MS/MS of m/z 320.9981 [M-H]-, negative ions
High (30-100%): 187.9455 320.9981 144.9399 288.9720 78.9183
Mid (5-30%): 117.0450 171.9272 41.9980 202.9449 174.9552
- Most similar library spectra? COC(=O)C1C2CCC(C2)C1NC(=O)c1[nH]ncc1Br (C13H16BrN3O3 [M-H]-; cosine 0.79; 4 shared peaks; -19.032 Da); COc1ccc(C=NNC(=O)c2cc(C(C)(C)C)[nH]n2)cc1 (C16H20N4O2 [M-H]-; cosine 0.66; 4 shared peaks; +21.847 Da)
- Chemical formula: C12H11BrN4O2
- Fragment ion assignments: 288.9720 C11H6BrN4O-, 187.9455 C4H3BrN3O-, 171.9272 C4HBrN2O-, 144.9399 C3H2BrN2-, 117.0450 C7H5N2-, 78.9183 Br-, 41.9980 CNO-
- Substructure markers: 78.9183 = bromide, 41.9980 = cyanate
- Functional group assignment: amide, methoxy, benzene ring, pyrazole, aryl bromide
- Structure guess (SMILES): COc1ccccc1C=NNC(=O)c1[nH]ncc1Br
- MS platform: Orbitrap ID-X
- Which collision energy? NCE 20
